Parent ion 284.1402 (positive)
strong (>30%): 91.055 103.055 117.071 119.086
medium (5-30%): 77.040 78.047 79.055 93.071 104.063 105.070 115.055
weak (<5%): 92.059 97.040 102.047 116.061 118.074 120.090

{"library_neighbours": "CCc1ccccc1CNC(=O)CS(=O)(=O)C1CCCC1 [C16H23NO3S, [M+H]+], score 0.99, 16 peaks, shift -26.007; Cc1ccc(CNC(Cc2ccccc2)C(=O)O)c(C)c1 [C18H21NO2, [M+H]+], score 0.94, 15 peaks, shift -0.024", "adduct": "[M+H]+", "neutral_mass": "283.1321", "candidate_formulas": "C10H23Cl2N5 (-0.5 ppm), C16H17N3O2 (+3.0 ppm), C11H23FNO4P (-6.9 ppm), C12H23ClFNO3 (-7.5 ppm); 20 CHNOPSFCl formulas within 10 ppm", "formula": "C16H17N3O2", "smiles": "Cc1ccccc1C(C)Cc1nc(-c2ncoc2C)no1", "instrument": "Bruker timsTOF Pro 2", "collision_energy": "60 eV", "ccs": "160.3"}
